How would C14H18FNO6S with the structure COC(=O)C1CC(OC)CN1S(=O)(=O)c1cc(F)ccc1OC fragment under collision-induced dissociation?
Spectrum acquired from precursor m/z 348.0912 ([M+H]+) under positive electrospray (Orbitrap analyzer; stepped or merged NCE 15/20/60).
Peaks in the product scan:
68.0493:10[C4H6N+] 77.0386:3[C6H5+] 95.0491:13[C6H7O+] 97.0448:46[C6H6F+] 111.0441:2[C6H7O2+] 113.0397:24[C6H6FO+] 123.0353:22[C3H9NO2S+] 141.0347:9 189.0021:2[C7H6FO3S+] 194.0480:5[C6H12NO4S+] 207.0120:6 256.0434:3[C11H11FNO3S+] 288.0699:100[C12H15FNO4S+] 348.0911:10[C14H19FNO6S+]
